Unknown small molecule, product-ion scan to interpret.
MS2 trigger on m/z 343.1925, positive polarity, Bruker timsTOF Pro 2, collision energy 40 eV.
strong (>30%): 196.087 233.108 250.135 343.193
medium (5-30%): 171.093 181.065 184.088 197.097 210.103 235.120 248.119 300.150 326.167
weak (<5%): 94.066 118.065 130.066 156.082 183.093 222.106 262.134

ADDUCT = [M+H]+
FORMULA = C22H22N4
SMILES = Cc1ccc2ncc(C#N)c(N3CCC(Cc4cccnc4)CC3)c2c1
